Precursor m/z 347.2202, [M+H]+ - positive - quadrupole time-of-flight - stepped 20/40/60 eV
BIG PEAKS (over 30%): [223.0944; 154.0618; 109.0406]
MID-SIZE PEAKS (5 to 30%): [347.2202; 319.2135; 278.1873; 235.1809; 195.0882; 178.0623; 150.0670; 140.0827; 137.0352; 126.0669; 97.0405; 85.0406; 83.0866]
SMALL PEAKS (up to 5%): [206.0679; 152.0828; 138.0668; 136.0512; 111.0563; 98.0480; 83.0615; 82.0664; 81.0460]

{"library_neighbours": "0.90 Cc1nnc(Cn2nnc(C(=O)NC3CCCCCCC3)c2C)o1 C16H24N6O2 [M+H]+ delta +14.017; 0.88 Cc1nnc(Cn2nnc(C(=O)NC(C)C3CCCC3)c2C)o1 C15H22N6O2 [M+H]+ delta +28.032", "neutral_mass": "346.2117", "candidate_formulas": "C15H31N4O3P (-1.3 ppm), C17H26N6O2 (+3.5 ppm), C14H30ClF3N4 (+5.2 ppm), C25H27F (+9.4 ppm), C18H35O2PS (+9.8 ppm); 27 CHNOPSFCl formulas within 10 ppm", "formula": "C17H26N6O2", "precursor_ion": "C17H27N6O2+", "fragments": "223.0944 C8H11N6O2+, 109.0406 C5H5N2O+, 85.0406 C3H5N2O+", "smiles": "Cc1nnc(Cn2nnc(C(=O)NCC3(CC(C)C)CCC3)c2C)o1"}
